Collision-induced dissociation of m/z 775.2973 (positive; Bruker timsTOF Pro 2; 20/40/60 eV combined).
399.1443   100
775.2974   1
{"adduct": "[2M+Na]+", "formula": "C21H20N4O3"}
